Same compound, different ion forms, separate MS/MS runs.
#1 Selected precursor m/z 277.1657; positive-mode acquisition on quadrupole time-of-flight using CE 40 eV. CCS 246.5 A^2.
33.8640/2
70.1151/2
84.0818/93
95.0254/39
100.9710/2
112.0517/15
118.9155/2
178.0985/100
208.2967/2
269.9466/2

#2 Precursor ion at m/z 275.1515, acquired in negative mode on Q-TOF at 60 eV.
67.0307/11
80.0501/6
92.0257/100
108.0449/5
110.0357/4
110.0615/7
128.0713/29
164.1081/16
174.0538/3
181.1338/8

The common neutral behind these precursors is 276.1584 from 277.1657 as [M+H]+, 276.1588 from 275.1515 as [M-H]-.
Q: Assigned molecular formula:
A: C14H20N4O2
Q: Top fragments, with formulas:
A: from the [M-H]- precursor, 181.1338 C10H17N2O-, 164.1081 C10H14NO-, 110.0615 C6H8NO-, 92.0257 C4H2N3-, 67.0307 C3H3N2-
Q: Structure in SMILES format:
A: O=C(NC1(C(=O)NCC2CC2)CCCC1)c1cc[nH]n1
Q: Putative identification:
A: N-{1-[(cyclopropylmethyl)carbamoyl]cyclopentyl}-1H-pyrazole-3-carboxamide
